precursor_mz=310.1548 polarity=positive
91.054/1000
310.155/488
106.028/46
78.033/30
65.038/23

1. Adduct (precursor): [M+H]+
2. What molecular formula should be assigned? C18H19N3O2
3. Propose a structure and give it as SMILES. O=C(NCC1CC(=O)N(Cc2ccccc2)C1)c1cccnc1
4. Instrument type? Orbitrap ID-X
5. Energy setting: stepped or merged NCE 20/30/60
